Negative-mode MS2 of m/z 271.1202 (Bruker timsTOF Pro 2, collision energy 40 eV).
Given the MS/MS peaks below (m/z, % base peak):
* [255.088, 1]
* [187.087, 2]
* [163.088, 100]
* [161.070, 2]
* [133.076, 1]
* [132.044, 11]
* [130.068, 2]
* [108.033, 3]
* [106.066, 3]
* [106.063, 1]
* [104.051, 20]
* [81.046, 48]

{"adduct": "[M-H]-", "formula": "C14H16N4O2", "smiles": "C(C(=O)NC)c1ccc(NC(=O)c2cnn(C)c2)cc1", "name": "1-methyl-N-{4-[(methylcarbamoyl)methyl]phenyl}-1H-pyrazole-4-carboxamide"}
